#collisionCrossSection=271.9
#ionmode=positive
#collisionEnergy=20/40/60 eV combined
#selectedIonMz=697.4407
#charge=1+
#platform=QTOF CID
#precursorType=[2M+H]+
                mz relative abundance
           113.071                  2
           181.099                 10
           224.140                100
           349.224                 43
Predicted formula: C18H28N4O3. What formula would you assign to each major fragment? 349.224 C18H29N4O3+, 224.140 C11H18N3O2+. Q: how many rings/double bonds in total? 7. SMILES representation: CC(C)c1cc(C(=O)N2CCN(C(=O)NC3CCCCC3)CC2)no1. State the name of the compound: N-cyclohexyl-4-[5-(propan-2-yl)-1,2-oxazole-3-carbonyl]piperazine-1-carboxamide.
